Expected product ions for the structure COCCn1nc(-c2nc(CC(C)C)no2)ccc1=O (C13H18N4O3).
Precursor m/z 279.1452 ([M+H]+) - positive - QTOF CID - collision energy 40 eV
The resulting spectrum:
69.008:364[C2HN2O+] 80.013:170[C4H2NO+] 92.037:21[C5H4N2+] 93.045:70[C5H5N2+] 96.045:24[C5H6NO+] 121.039:81[C6H5N2O+] 122.047:20[C6H6N2O+] 123.018:24 123.055:98[C6H7N2O+] 125.072:126[C6H9N2O+] 135.067:26[C6H7N4+] 148.052:32 149.035:83 163.061:61[C7H7N4O+] 191.057:999[C8H7N4O2+]
CCS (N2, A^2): 169.7
